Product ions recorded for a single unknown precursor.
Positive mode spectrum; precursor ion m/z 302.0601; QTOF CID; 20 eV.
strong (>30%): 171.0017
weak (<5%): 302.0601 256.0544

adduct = [M+H]+
neutral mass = 301.0517
precursor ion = C13H14ClFNO4+
fragments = 256.0544 C12H12ClFNO2+, 171.0017 C8H5ClFO+
neutral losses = CH2O2 (formic acid (or H2O + CO)) to 256.0544
formula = C13H13ClFNO4
rdbe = 7
groups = carboxylic acid; amide; benzene ring; morpholine; aryl fluoride; aryl chloride
smiles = Cc1cc(C(=O)N2CCOCC2C(=O)O)c(Cl)cc1F
name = 4-(2-chloro-4-fluoro-5-methylbenzoyl)morpholine-3-carboxylic acid
